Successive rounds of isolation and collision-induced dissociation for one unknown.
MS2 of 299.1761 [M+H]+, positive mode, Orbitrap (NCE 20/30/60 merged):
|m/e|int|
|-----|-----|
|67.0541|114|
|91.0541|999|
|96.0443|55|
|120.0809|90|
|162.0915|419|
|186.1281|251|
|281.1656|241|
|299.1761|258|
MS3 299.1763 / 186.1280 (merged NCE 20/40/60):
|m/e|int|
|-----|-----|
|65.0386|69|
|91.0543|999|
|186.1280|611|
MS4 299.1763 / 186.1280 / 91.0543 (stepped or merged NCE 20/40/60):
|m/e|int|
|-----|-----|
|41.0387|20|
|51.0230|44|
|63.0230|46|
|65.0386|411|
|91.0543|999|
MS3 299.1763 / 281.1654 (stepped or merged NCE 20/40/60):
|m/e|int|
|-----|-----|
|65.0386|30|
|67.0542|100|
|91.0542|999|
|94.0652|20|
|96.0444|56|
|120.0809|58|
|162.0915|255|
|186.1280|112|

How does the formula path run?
C18H23N2O2+, minus C5H7NO2 gives C13H16N+, minus C6H9N gives C7H7+
C18H23N2O2+, minus H2O gives C18H21N2O+
{"formula": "C18H22N2O2", "smiles": "O=c1ccccn1CC1(O)CCN(Cc2ccccc2)CC1"}
